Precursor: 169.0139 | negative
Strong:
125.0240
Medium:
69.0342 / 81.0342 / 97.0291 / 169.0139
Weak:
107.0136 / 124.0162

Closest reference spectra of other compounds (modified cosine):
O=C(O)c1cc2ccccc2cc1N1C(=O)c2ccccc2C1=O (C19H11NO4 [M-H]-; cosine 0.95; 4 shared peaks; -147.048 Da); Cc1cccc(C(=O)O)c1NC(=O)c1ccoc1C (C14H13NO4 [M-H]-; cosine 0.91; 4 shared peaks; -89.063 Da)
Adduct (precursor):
[M-H]-
Proposed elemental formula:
C7H6O5
Which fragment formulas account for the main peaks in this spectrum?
125.0240 C6H5O3-, 97.0291 C5H5O2-, 81.0342 C5H5O-
So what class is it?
Benzene and substituted derivatives / Benzoic acids and derivatives
Detected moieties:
carboxylic acid, phenol, benzene ring
Structure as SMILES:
OC(=O)c1cc(O)c(O)c(O)c1
Any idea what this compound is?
Gallic acid
MS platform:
Orbitrap ID-X
CE:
30% (normalized)
